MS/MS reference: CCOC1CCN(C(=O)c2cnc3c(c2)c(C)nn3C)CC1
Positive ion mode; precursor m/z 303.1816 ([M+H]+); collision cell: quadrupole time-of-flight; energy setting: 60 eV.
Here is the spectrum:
M/Z:
78.034 92.050 93.045 105.045 118.040 118.053 119.061 120.059 130.041 131.048 146.072 174.068
RelativeIntensity:
16 20 9 30 11 10 48 11 13 17 100 44
assignment:
[C5H4N+] [C6H6N+] - - - - - - [C7H4N3+] - [C8H8N3+] [C9H8N3O+]
